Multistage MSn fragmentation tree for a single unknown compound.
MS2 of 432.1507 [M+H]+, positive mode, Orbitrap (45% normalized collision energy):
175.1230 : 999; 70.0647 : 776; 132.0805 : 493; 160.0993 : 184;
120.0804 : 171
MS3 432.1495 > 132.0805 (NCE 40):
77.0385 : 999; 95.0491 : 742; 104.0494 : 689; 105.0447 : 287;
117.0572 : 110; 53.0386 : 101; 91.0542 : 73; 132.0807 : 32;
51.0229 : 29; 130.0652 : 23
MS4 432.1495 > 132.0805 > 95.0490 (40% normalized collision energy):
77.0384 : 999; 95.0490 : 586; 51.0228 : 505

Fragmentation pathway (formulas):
C20H20F6N3O+ -(C11H10F6N2O)-> C9H10N+
FORMULA	C20H19F6N3O
SMILES	O=C(CN1CCN(c2ccccc2)CC1)Nc1cc(C(F)(F)F)cc(C(F)(F)F)c1
